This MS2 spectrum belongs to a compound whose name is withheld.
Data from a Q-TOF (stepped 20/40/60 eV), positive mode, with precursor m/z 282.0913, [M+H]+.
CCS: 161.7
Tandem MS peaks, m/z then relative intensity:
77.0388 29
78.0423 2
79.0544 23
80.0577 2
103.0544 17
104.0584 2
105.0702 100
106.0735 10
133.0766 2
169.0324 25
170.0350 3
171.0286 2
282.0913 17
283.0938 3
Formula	C12H15N3O3S
Smiles	CCc1nnc(NS(=O)(=O)c2ccc(C)cc2C)o1
